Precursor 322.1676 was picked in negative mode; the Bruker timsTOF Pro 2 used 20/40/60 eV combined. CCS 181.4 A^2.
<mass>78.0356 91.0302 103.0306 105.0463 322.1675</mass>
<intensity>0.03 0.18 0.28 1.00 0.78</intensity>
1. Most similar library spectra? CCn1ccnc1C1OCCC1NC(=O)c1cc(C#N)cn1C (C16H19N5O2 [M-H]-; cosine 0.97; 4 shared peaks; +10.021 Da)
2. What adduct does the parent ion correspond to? [M-H]-
3. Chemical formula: C18H21N5O
4. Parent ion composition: C18H20N5O-
5. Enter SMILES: CN1CCC(CNC(=O)c2cc(C#N)cn2C)C1c1cccnc1
6. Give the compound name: 4-cyano-1-methyl-N-{[(2R,3S)-1-methyl-2-(pyridin-3-yl)pyrrolidin-3-yl]methyl}-1H-pyrrole-2-carboxamide
